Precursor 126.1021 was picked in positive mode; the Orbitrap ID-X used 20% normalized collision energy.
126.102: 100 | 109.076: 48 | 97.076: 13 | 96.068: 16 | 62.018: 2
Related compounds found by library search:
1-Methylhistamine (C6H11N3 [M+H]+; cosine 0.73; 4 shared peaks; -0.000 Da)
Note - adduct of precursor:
[M+H]+
Exact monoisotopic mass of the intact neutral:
125.0953
Candidate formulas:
C6H11N3 (-3.8 ppm)
Formula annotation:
C6H11N3
Functional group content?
primary amine, imidazole
Give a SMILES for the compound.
Cn1cncc1CCN
What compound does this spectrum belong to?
3-Methylhistamine
